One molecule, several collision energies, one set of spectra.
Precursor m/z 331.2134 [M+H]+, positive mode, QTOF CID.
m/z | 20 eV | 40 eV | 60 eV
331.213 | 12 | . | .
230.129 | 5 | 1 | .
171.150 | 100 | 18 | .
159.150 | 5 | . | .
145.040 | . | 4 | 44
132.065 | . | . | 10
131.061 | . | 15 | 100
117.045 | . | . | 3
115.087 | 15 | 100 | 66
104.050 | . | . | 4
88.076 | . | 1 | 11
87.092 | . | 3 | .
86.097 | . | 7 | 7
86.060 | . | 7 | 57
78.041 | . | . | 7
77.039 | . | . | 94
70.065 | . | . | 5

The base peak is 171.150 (C9H19N2O+) when the collision energy is low and 131.061 (C8H7N2+) when it is high.
{"formula": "C18H26N4O2", "smiles": "CCN(CCc1nc(-c2ccccc2)no1)CC(=O)NC(C)(C)C"}
